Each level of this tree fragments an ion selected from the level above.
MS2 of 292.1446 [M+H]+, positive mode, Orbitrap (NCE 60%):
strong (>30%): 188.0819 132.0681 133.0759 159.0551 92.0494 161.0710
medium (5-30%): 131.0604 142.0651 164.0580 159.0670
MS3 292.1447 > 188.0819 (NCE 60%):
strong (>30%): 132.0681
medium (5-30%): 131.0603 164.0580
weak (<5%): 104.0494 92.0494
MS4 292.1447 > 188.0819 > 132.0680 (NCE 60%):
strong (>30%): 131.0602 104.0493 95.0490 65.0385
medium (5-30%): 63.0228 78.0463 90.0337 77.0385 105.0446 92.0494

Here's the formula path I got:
C18H18N3O+ -(C8H8)-> C10H10N3O+ -(C2H2NO)-> C8H8N2+
What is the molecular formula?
C18H17N3O
What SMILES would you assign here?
C(=O)(c1ccc2c(c1)ncn2C)N1CCc2ccccc2C1
